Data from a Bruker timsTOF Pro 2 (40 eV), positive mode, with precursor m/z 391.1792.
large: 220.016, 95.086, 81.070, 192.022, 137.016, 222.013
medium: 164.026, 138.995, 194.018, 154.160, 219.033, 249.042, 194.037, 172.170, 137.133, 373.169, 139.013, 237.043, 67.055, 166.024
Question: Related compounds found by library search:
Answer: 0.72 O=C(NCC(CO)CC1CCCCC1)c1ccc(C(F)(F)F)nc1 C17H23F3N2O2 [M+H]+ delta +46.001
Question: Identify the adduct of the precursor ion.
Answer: [M+H]+
Question: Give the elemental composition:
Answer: C21H27ClN2O3
Question: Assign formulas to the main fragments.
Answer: 220.016 C11H7ClNO2+, 95.086 C7H11+, 81.070 C6H9+
Question: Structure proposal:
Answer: O=C(Cc1coc(-c2ccc(Cl)cc2)n1)NCC(CO)CC1CCCCC1
